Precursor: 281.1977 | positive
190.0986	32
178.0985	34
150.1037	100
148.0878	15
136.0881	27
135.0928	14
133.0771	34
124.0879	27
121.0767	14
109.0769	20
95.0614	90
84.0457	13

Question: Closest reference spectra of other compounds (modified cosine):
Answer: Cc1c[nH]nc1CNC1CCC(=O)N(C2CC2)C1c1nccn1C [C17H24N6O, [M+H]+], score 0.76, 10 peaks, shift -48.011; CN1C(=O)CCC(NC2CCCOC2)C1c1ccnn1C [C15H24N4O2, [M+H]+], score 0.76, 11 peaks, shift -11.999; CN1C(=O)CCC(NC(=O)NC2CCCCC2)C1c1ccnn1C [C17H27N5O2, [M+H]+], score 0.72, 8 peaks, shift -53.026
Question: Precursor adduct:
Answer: [M+H]+
Question: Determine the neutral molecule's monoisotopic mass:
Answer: 280.1899
Question: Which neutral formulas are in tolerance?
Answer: C14H24N4O2 (+1.8 ppm), C11H25FN4O3 (-2.3 ppm), C12H29N2O3P (-4.1 ppm), C13H28O6 (+6.5 ppm); 6 CHNOPSFCl formulas within 10 ppm
Question: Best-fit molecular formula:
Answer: C14H24N4O2
Question: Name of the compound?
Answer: (5R,6R)-5-[(1-methoxybutan-2-yl)amino]-6-(1-methyl-1H-pyrazol-5-yl)piperidin-2-one
Question: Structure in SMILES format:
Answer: c1cc(C2NC(=O)CCC2NC(CC)COC)n(C)n1
Question: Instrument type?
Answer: Bruker timsTOF Pro 2
Question: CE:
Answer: 40 eV
Question: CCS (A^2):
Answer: 166.6
